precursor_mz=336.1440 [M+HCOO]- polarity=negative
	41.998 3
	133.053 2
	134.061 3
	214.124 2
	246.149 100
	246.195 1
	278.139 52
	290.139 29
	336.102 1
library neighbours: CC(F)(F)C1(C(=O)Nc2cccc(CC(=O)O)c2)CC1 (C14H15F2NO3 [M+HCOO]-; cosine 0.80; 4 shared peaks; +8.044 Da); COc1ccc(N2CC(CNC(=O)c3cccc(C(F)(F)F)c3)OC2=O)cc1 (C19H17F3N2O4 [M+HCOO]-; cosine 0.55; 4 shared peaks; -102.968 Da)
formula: C16H21NO4
fragments: 290.139 C16H20NO4-, 278.139 C15H20NO4-, 246.149 C15H20NO2-
neutral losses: CH2O2 (formic acid from the adduct) to 290.139
groups: carboxylic acid, amide, methoxy, benzene ring
smiles: COC1CCCCC1NC(=O)c1cccc(CC(=O)O)c1
instrument: Orbitrap ID-X
collision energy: merged NCE 15/20/60
